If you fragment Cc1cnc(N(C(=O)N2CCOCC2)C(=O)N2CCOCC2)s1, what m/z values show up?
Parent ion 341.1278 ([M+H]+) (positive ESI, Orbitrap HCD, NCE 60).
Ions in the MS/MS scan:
42.0336  10 (C2H4N+)
60.0441  2 (C2H6NO+)
70.0283  100 (C3H4NO+)
86.0596  2 (C4H8NO+)
114.0545  40 (C5H8NO2+)
139.0320  4
210.0695  7 (C9H12N3OS+)
